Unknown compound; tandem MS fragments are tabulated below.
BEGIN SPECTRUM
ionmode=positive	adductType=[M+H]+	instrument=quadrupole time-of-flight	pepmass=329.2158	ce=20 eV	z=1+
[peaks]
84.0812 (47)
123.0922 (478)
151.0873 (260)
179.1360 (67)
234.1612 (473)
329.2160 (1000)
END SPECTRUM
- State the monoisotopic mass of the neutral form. 328.2075
- Fingerprint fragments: 84.0812 = tetrahydropyridinium (piperidine type)
- Formula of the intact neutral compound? C16H26F2N4O
- What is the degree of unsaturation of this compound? 5
- Molecular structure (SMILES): Cc1n[nH]c(C)c1C(C)C(=O)N1CCC(N(C)CC(F)F)CC1
